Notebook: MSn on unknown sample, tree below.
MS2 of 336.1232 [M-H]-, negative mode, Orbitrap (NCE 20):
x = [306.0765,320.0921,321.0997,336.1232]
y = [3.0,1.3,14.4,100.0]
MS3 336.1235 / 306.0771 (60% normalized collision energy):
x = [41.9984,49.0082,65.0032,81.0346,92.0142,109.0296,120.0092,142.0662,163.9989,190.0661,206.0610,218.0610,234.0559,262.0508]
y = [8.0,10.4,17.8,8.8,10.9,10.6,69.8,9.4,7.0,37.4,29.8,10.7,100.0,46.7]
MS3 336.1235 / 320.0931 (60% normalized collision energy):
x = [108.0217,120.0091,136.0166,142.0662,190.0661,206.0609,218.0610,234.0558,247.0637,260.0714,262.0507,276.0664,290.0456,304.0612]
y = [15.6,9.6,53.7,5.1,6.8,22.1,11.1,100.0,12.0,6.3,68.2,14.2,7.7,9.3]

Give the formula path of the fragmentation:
C20H18NO4-, minus C2H6 gives C18H12NO4-
C20H18NO4-, minus CH4 gives C19H14NO4-
{"formula": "C20H19NO4", "smiles": "COc1cc(C(=O)Nc2ccc3ccccc3c2)cc(OC)c1OC", "name": "3,4,5-trimethoxy-N-(2-naphthyl)benzamide"}
